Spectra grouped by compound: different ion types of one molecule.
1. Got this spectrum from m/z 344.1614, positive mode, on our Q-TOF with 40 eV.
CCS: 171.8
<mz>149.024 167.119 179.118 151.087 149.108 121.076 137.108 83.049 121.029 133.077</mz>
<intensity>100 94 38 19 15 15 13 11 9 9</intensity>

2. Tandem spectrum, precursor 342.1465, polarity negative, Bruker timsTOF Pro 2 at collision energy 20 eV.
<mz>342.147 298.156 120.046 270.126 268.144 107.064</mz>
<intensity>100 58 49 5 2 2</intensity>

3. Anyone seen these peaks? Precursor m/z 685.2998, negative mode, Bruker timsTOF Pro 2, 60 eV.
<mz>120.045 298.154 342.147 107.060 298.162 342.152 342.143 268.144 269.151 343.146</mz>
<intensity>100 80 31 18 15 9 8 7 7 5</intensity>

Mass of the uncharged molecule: 343.1541 from 344.1614 as [M+H]+; 343.1538 from 342.1465 as [M-H]-; 343.1535 from 685.2998 as [2M-H]-.
Give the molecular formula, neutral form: C18H21N3O4. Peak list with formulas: from the [2M-H]- precursor, 342.147 C18H20N3O4-; 298.154 C17H20N3O2-; 268.144 C16H18N3O-; 120.045 C7H6NO-; 107.060 C6H7N2-. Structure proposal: CCn1nccc1C1OCCC1CNC(=O)c1cccc(C(=O)O)c1.
